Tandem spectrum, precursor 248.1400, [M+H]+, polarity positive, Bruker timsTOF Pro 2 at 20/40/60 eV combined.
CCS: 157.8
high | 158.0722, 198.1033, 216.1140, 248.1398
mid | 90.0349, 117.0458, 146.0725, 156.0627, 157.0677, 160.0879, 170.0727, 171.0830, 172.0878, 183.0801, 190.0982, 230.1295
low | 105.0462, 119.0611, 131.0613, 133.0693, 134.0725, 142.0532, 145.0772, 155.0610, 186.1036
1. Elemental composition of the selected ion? C13H18N3O2+
2. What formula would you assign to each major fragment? 216.1140 C12H14N3O+, 198.1033 C12H12N3+, 172.0878 C10H10N3+, 158.0722 C9H8N3+, 117.0458 C7H5N2+
3. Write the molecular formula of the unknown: C13H17N3O2
4. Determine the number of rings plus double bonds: 7
5. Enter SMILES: COC1CC(CO)N(c2cc(C#N)cc(C)n2)C1
